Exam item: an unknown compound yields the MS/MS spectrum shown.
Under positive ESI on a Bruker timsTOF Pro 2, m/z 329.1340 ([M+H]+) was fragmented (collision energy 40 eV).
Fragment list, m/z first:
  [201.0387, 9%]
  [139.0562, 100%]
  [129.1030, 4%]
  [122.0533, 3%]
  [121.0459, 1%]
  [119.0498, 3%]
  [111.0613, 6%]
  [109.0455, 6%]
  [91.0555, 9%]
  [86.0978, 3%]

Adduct [M+H]+ -> M = 329.1340 - 1.0073 = 328.1267 Da
formula_candidates=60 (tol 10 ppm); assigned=C15H21FN2O3S; error=+3.1 ppm; rdbe=6
Interpretation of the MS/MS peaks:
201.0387 C9H10FO2S+, loss of C6H12N2O
129.1030 C6H13N2O+, loss of C9H9FO2S
109.0455 C7H6F+, loss of C8H16N2O3S; fluorobenzyl
86.0978 C5H12N+, loss of C10H10FNO3S
What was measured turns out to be CC(NC(=O)NCC1CCC1)c1ccc(S(C)(=O)=O)c(F)c1, i.e. C15H21FN2O3S.
